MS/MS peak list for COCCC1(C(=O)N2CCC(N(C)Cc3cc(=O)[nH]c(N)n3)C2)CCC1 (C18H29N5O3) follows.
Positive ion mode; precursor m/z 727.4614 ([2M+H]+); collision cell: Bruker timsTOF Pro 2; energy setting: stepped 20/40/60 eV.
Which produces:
364.2347 999 C18H30N5O3+
113.0968 114 C7H13O+
141.0917 62 C8H13O2+
81.0719 22 C6H9+
Ion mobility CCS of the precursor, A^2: 266.8
